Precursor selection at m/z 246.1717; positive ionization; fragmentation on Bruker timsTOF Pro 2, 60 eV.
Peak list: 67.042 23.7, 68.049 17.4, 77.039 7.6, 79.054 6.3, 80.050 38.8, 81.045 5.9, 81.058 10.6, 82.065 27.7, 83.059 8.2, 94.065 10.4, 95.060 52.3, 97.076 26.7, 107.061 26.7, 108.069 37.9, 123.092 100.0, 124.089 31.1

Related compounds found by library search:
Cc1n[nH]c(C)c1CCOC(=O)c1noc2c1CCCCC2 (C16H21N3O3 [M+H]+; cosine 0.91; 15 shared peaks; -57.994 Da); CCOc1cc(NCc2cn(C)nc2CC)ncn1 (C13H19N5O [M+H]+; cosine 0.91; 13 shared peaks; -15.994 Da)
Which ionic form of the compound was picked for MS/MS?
[M+H]+
What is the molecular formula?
C13H19N5
Calculated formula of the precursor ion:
C13H20N5+
Assigned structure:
CCc1nn(C)cc1CNc1nc(C)cnc1C
